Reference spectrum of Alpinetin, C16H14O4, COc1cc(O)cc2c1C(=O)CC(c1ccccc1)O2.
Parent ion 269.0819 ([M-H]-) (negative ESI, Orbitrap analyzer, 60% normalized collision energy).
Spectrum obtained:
41.0029:5 "C2HO-", 65.0028:100, 89.0029:35 "C6HO-", 91.0185:17 "C6H3O-", 94.0057:39 "C5H2O2-", 97.0291:37 "C5H5O2-", 121.0292:12 "C7H5O2-", 122.0007:15 "C6H2O3-", 149.9956:28 "C7H2O4-", 165.0192:6 "C8H5O4-", 184.0527:25 "C12H8O2-", 253.0503:7 "C15H9O4-"
